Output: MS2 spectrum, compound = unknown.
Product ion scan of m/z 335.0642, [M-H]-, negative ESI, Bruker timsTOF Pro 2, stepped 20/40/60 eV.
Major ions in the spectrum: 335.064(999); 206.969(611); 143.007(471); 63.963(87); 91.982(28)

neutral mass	336.0711
precursor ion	C13H17ClFN2O3S-
fragments	206.969 C7H5ClFO2S-; 143.007 C7H5ClF-; 63.963 O2S-
formula	C13H18ClFN2O3S
rdbe	5
groups	amide; sulfonamide; benzene ring; aryl fluoride; aryl chloride
smiles	CC(C)(C)NC(=O)CNS(=O)(=O)Cc1ccc(F)c(Cl)c1
